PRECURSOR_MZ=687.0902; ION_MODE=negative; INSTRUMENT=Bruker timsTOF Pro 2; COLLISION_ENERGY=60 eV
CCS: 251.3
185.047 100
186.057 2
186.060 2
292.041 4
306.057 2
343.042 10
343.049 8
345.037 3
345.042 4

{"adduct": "[2M-H]-", "formula": "C16H13ClN4OS", "smiles": "CSc1ccc(Cl)c(C(=O)Nc2cccc(-c3nnc[nH]3)c2)c1"}
